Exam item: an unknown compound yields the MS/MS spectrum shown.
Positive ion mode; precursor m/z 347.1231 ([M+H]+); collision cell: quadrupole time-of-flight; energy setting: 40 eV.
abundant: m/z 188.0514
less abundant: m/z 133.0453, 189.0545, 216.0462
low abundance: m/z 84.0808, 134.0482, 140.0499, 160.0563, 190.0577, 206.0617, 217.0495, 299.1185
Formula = C18H19FN2O2S
Groups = amide, thioether, benzene ring, pyridine, piperidine, aryl fluoride
Smiles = CSC1CCN(C(=O)c2ccc(Oc3cccc(F)c3)cn2)CC1
